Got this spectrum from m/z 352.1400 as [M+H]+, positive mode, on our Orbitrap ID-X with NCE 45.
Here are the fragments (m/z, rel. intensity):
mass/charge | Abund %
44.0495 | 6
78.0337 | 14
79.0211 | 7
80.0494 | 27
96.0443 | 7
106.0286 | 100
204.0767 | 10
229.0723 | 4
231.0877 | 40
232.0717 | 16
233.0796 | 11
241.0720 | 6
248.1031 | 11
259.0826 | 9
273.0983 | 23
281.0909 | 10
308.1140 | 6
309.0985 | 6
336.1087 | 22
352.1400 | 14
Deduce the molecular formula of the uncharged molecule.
C18H17N5O3
Please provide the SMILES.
COc1ccc2c3n(c(=NC(=O)c4cccnc4)nc2c1OC)CCN3
Compound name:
PIK-90
